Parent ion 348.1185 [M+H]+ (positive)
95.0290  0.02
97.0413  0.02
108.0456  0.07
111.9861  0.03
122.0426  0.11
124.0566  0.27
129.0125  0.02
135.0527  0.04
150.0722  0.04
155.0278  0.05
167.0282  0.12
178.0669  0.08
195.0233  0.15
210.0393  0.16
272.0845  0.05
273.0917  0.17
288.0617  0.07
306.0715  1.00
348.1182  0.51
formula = C17H18FN3O2S
precursor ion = C17H19FN3O2S+
smiles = CC(C)n1ccc(=O)nc1SC1CCN(c2ccccc2F)C1=O
instrument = Bruker timsTOF Pro 2
collision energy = stepped 20/40/60 eV
ccs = 180.1
